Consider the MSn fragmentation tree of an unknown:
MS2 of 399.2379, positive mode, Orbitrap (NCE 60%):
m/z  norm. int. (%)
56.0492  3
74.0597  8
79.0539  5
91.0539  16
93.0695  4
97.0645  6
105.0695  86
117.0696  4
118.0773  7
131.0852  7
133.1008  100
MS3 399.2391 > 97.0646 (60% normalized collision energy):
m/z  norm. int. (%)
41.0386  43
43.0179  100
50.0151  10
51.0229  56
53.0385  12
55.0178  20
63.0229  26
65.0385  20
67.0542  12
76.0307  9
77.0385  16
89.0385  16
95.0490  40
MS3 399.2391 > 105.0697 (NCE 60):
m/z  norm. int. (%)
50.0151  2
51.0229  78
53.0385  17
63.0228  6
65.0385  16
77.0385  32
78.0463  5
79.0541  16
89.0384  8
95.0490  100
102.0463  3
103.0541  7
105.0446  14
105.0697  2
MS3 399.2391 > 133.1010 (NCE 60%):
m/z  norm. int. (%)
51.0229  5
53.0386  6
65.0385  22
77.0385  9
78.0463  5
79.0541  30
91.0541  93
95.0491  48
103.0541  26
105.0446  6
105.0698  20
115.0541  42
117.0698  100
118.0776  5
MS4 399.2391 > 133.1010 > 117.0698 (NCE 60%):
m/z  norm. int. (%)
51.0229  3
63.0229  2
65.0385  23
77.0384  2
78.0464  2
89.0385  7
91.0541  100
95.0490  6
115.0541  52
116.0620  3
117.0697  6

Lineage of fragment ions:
C22H31N4O3+ -(C16H22N4O2)-> C6H9O+
C22H31N4O3+ -(C14H22N4O3)-> C8H9+
C22H31N4O3+ -(C12H18N4O3)-> C10H13+ -(CH4)-> C9H9+
Question: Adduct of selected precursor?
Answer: [M+H]+
Question: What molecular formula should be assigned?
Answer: C22H30N4O3
Question: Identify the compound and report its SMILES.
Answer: CC(C)c1ccc(Cn2nccc2NC(=O)N2CCOC3(CCCOC3)C2)cc1
